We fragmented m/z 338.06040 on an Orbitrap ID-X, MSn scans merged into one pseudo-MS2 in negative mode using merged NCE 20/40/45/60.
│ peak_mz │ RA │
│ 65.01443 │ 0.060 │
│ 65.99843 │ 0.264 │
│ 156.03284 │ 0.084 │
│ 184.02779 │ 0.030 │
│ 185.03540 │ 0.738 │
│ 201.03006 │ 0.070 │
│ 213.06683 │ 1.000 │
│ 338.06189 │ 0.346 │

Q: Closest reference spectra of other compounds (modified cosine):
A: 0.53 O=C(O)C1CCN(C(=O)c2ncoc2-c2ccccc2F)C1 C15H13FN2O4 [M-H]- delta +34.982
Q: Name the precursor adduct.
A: [M-H]-
Q: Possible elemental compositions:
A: C17H13N3O3S (-0.3 ppm), C11H18ClF4NO2S (-1.8 ppm), C11H14N7O2PS (+2.8 ppm), C8H13F4N3O7 (-3.8 ppm), C10H16ClFN5O3P (+4.0 ppm); 44 CHNOPSFCl formulas within 5 ppm
Q: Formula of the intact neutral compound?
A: C17H13N3O3S
Q: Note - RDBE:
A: 13
Q: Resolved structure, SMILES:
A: n1oc(-c2c(O)c3ccccc3n(CC)c2=O)nc1-c1cccs1
Q: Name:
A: 1-ETHYL-4-HYDROXY-3-[3-(THIOPHEN-2-YL)-1,2,4-OXADIAZOL-5-YL]-1,2-DIHYDROQUINOLIN-2-ONE
